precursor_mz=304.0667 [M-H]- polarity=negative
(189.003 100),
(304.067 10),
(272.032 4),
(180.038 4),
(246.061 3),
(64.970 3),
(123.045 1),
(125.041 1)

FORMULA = C12H16FNO5S
PRECURSOR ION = C12H15FNO5S-
GROUPS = carboxylic acid, methoxy, sulfonamide, benzene ring, aryl fluoride
SMILES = CCCN(CC(=O)O)S(=O)(=O)c1ccc(OC)c(F)c1
NAME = 2-(N-propyl-3-fluoro-4-methoxybenzenesulfonamido)acetic acid
INSTRUMENT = Orbitrap ID-X
COLLISION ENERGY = NCE 20%
